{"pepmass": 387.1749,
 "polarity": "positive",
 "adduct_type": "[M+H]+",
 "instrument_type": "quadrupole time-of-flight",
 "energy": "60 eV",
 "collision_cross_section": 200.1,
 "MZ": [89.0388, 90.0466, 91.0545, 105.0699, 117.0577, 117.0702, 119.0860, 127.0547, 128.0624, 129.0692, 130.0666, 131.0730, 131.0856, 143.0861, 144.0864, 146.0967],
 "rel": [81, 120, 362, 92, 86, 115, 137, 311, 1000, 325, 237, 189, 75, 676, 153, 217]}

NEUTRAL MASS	386.1664
PRECURSOR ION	C21H27N2O3S+
FORMULA	C21H26N2O3S
GROUPS	amide, sulfonamide, benzene ring
SMILES	CC(C)Cc1ccccc1C(=O)NCc1ccc(S(=O)(=O)NC2CC2)cc1
